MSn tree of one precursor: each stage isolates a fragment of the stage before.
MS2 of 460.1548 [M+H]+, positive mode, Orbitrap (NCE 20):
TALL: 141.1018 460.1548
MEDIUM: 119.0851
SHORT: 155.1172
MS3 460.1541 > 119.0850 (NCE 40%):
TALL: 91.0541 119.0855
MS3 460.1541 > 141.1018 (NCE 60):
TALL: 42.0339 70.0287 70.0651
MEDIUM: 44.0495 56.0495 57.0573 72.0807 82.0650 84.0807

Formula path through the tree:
C22H24ClFN5O3+ -(C15H11ClFN3O2)-> C7H13N2O+
Which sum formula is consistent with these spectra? C22H23ClFN5O3. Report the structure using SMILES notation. COc1cc2ncnc(Nc3cccc(Cl)c3F)c2cc1OC(=O)N1CCN(C)CC1C.
